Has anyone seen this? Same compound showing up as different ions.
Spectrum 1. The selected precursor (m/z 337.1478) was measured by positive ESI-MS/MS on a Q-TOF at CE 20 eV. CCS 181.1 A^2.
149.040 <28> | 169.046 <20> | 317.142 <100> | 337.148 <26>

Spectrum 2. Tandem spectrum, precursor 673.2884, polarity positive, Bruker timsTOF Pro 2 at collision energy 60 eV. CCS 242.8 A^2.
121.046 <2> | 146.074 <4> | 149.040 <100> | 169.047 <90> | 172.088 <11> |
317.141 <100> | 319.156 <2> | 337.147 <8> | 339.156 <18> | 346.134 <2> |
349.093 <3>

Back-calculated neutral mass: 336.1405 from 337.1478 as [M+H]+, 336.1406 from 673.2884 as [2M+H]+.
{"formula": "C16H18F2N4O2", "fragments": "from the [M+H]+ precursor, 317.142 C16H18FN4O2+; 169.046 C9H7F2O+; 149.040 C9H6FO+", "smiles": "CC(F)(F)c1ccc(C(=O)N2CCCC(c3nc(=O)[nH][nH]3)C2)cc1"}
